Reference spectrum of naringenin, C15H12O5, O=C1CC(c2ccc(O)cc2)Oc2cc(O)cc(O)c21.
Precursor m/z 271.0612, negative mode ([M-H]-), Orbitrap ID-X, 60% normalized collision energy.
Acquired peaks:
41.0029 58
63.0236 284
65.0029 443
83.0135 183
93.0343 94
107.0136 184
117.0344 24
119.0500 999
143.0502 25
145.0294 22
151.0036 60
187.0400 31
